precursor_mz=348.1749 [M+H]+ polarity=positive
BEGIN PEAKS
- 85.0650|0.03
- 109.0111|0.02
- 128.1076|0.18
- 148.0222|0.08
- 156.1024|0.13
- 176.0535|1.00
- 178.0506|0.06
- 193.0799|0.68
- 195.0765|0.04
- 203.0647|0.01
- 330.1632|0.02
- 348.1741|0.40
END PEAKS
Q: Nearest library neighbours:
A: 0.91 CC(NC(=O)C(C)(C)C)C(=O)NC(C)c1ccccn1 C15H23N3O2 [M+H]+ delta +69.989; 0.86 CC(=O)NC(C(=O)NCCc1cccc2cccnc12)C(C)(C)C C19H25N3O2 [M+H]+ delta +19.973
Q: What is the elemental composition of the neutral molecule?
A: C18H25N3O2S
Q: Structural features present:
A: amide, benzene ring, thiazole
Q: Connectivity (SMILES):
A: CC(NC(=O)C(C)(C)C)C(=O)NCCCc1nc2ccccc2s1
Q: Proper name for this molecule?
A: N-[3-(1,3-benzothiazol-2-yl)propyl]-2-(2,2-dimethylpropanamido)propanamide
Q: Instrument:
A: Bruker timsTOF Pro 2
Q: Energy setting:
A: 20/40/60 eV combined
Q: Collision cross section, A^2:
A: 184.5
